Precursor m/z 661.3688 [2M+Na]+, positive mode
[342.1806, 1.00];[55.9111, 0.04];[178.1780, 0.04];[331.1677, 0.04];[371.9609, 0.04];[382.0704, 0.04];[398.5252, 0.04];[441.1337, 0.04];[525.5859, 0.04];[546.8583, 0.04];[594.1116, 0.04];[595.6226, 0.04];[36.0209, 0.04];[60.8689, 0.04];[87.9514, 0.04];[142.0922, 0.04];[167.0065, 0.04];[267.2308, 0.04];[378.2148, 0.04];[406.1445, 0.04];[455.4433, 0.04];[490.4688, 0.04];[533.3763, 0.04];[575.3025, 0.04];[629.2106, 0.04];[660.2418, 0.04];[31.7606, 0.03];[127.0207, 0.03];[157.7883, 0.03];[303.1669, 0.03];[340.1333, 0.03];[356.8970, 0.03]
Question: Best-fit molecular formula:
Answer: C17H25N3O3
Question: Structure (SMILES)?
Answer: CCc1cnccc1CNC(=O)CN1CCCCC(OC)C1=O
Question: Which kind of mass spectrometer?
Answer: Bruker timsTOF Pro 2
Question: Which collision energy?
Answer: 60 eV
Question: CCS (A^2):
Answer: 240.2
